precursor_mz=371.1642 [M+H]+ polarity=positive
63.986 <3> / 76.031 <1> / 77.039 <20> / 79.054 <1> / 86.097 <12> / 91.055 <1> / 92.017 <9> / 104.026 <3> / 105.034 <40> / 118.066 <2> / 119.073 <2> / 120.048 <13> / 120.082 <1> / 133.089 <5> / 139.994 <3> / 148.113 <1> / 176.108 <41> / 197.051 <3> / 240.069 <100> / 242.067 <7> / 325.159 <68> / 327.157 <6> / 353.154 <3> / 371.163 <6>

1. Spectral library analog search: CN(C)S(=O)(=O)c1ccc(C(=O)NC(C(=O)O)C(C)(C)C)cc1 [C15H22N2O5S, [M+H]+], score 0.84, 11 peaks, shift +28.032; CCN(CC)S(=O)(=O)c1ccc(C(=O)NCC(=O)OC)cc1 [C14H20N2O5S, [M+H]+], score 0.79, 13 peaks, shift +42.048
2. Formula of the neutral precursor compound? C17H26N2O5S
3. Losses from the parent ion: CH2O2 (formic acid (or H2O + CO)) to 325.159
4. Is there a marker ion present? 105.034 = benzoyl; 77.039 = phenyl
5. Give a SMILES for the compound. CCN(CC)S(=O)(=O)c1ccc(C(=O)NC(C(=O)O)C(C)(C)C)cc1
6. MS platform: Bruker timsTOF Pro 2
7. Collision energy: 20/40/60 eV combined
8. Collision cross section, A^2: 194.4
